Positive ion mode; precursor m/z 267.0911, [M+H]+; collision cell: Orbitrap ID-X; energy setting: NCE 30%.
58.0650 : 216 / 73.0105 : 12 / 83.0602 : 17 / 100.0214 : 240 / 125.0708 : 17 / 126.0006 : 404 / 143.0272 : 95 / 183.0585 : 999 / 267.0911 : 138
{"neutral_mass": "266.0837", "candidate_formulas": "C11H14N4O2S (+0.3 ppm), C12H20Cl2O2 (-0.8 ppm), C10H16ClFN2O3 (+1.8 ppm), C8H15FN4O3S (-4.0 ppm), C8H12F2N4O4 (+4.4 ppm); 12 CHNOPSFCl formulas within 5 ppm", "formula": "C11H14N4O2S", "precursor_ion": "C11H15N4O2S+", "fragments": "183.0585 C8H11N2OS+, 143.0272 C5H7N2OS+, 126.0006 C5H4NOS+, 100.0214 C4H6NS+, 58.0650 C3H8N+", "groups": "amide; thiazole", "smiles": "Cc1nc(C(C)(C)NC(=O)c2scnc2C)no1"}
